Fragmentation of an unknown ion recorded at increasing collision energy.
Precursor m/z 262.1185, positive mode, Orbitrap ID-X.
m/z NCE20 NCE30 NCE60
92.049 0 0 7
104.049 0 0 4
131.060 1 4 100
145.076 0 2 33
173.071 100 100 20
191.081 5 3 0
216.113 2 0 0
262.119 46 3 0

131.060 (C8H7N2+) becomes the base peak at high energy, while 173.071 (C10H9N2O+) holds that role at low energy.
Adduct: [M+H]+
Formula: C13H15N3O3
Smiles: CC(NC(=O)CCc1nc2ccccc2[nH]1)C(=O)O
